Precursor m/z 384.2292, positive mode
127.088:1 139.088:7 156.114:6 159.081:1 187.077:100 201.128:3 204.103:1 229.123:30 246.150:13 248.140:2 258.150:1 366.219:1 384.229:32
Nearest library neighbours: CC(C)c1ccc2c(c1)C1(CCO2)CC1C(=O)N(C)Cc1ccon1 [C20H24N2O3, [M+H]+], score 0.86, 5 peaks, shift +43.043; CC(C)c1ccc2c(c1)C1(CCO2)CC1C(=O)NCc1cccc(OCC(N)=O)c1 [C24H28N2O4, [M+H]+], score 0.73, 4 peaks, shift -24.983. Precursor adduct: [M+H]+. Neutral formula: C22H29N3O3. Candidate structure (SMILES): C1C(C(=O)NCCc2nc(C(C)C)no2)C12CCOc1ccc(C(C)C)cc12. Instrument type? Bruker timsTOF Pro 2. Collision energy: 20 eV. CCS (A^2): 186.5.
